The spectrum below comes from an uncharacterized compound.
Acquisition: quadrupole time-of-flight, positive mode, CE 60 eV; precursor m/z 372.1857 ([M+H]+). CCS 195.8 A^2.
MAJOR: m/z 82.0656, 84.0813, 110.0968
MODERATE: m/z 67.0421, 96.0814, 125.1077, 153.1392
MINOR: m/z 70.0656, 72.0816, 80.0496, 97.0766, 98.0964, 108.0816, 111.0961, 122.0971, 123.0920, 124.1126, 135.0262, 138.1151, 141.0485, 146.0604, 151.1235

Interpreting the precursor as [M+H]+ gives M = 372.1857 - 1.0073, i.e. 371.1784 Da.
55 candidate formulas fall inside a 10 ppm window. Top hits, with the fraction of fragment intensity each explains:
C19H25N5OS +1.2 ppm, 96%
C16H26FN5O2S -1.9 ppm, 97%
C14H31FN3O3PS -6.3 ppm, 97%
Tie-break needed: C19H25N5OS = C16H26FN5O2S on fragment coverage. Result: C19H25N5OS (+1.2 ppm, RDBE 10).
Going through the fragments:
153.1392 C9H17N2+, loss of C10H9N3OS
125.1077 C7H13N2+, loss of C12H13N3OS
110.0968 C7H12N+, loss of C12H14N4OS
84.0813 C5H10N+, loss of C14H16N4OS
82.0656 C5H8N+, loss of C14H18N4OS
Formula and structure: C19H25N5OS; Cc1ccc(NC(=O)c2nnc(CN3CCC(N4CCCC4)C3)s2)cc1
